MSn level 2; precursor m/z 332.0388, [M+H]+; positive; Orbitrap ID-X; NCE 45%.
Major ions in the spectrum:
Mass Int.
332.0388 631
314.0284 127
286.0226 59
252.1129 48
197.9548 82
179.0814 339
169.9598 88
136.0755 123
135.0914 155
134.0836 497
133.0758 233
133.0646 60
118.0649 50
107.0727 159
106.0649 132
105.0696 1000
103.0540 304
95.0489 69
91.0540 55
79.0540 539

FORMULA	C15H14BrN3O
SMILES	O=C(Nc1ccccc1Br)c1cc2c(nn1)CCCC2
